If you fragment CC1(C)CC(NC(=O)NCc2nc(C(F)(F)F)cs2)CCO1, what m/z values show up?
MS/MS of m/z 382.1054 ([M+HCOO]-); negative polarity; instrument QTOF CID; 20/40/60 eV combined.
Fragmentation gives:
moz 336.1009 h 100
moz 151.9784 h 27
moz 293.0953 h 14
moz 81.9758 h 13
moz 131.9721 h 7
moz 382.1063 h 3
moz 316.0950 h 2
